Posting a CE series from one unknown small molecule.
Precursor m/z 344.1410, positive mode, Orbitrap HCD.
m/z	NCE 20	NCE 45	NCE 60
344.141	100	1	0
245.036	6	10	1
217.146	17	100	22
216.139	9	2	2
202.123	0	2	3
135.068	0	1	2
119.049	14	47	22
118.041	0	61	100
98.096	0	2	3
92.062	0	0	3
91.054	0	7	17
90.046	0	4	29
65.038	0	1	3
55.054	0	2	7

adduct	[M+H]+
fragments	245.036 C14H10ClO2+, 217.146 C14H19NO+, 119.049 C8H7O+, 91.054 C7H7+, 90.046 C7H6+
formula	C20H22ClNO2
smiles	c1(C(=O)N2CCCCC2C)cccc(COc2ccccc2Cl)c1
